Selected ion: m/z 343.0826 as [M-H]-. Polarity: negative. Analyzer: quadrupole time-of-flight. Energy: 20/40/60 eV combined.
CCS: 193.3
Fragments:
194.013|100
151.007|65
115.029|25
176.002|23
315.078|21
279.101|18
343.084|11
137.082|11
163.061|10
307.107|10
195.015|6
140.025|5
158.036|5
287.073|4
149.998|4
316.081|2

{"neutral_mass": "344.0901", "precursor_ion": "C14H12ClN8O-", "fragments": "307.107 C14H11N8O-, 163.061 C7H7N4O-, 158.036 C8H4N3O-, 137.082 C6H9N4-", "neutral_losses": "ClH (hydrogen chloride) to 307.107", "formula": "C14H13ClN8O", "rdbe": "12", "groups": "amide, benzene ring, aryl chloride", "smiles": "O=C(NCc1nc(C2CC2)n[nH]1)c1ccc(-n2cnnn2)cc1Cl"}
